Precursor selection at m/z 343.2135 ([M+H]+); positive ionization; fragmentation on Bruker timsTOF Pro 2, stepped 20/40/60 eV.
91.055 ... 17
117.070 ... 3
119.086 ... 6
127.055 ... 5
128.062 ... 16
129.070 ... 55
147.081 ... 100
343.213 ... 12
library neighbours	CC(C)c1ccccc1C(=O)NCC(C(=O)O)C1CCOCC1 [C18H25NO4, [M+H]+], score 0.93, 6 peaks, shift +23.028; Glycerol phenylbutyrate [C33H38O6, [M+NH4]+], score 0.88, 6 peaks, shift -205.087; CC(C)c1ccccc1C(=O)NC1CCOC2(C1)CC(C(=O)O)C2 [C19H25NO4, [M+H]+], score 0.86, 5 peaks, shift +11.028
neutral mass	342.2056
candidate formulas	C19H26N4O2 (+1.9 ppm), C18H31ClN2O2 (-3.5 ppm), C14H27ClN8 (+4.4 ppm), C13H31ClN4O4 (+8.3 ppm); 35 CHNOPSFCl formulas within 10 ppm
formula	C19H26N4O2
fragments	147.081 C10H11O+; 129.070 C10H9+; 128.062 C10H8+; 127.055 C10H7+; 119.086 C9H11+; 117.070 C9H9+; 91.055 C7H7+
diagnostic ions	91.055 = benzyl/tropylium
smiles	CCCc1ccccc1C(=O)N1CCC(c2n[nH]c(=O)n2CC)CC1
